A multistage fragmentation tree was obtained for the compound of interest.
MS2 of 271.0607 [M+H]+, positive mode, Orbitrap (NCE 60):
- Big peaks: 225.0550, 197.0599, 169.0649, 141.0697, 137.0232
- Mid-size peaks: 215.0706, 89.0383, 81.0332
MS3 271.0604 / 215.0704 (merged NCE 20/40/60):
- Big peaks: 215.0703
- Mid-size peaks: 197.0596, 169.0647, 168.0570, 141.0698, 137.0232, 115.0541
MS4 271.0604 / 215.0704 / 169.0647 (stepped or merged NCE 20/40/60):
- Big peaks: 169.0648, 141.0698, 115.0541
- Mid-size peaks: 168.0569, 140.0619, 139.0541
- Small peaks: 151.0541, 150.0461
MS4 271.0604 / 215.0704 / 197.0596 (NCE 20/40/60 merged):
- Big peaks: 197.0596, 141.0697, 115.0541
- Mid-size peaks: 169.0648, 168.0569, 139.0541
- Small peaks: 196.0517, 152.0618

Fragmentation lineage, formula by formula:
C15H11O5+, minus C2O2 gives C13H11O3+, minus CH2O2 gives C12H9O+
C15H11O5+, minus C2O2 gives C13H11O3+, minus H2O gives C13H9O2+
FORMULA	C15H10O5
NP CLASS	Shikimates and Phenylpropanoids; Flavonoids; Aurones
SMILES	O=C1C(=Cc2ccc(O)c(O)c2)Oc2cc(O)ccc21
NAME	Sulfuretin
